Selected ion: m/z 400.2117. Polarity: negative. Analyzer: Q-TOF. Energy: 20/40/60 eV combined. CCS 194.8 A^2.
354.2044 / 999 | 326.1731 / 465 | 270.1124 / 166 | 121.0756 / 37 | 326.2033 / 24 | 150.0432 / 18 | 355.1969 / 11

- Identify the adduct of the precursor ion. [M+HCOO]-
- Formulas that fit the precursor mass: C15H34FN3OS2 (+2.2 ppm), C18H25N7O (+4.1 ppm), C14H31ClFN5O2 (-4.3 ppm), C14H30FN3O6 (+4.6 ppm); 32 CHNOPSFCl formulas within 10 ppm
- MolecularFormula: C18H25N7O
- Detected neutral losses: CH2O2 (formic acid from the adduct) to 354.2044
- SMILES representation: CC1(C)CN(C(=O)c2nc3n(n2)CCCN3)C1c1nccn1CC1CC1
